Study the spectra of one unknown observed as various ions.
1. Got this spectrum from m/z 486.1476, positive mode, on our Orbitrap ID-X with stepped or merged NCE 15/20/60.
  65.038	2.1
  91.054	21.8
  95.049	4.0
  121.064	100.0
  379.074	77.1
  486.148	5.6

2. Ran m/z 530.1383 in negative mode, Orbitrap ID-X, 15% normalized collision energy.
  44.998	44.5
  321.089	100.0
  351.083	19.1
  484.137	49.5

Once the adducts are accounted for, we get 485.1403 from 486.1476 as [M+H]+, 485.1401 from 530.1383 as [M+HCOO]-.
- what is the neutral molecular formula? C27H23N3O4S
- Resolved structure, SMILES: COc1cccc(Cn2c(SCC(=O)NCc3ccccc3)nc3c(oc4ccccc43)c2=O)c1
